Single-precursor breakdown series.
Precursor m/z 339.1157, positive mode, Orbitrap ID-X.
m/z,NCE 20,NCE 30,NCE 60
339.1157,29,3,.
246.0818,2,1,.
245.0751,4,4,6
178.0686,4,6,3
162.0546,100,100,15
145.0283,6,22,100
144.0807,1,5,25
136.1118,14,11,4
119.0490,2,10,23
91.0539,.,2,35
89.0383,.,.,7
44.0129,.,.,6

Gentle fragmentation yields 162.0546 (C9H8NO2+) as the main ion, while stronger fragmentation makes 145.0283 (C9H5O2+) the main ion.
Q: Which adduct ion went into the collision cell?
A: [M+H]+
Q: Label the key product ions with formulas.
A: 162.0546 C9H8NO2+, 145.0283 C9H5O2+, 136.1118 C9H14N+, 119.0490 C8H7O+, 91.0539 C7H7+
Q: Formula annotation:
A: C19H18N2O2S
Q: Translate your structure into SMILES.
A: CCc1cccc(C)c1NC(=S)NC(=O)c1cc2ccccc2o1
Q: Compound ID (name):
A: N-(1-benzofuran-2-ylcarbonyl)-N'-(2-ethyl-6-methylphenyl)thiourea
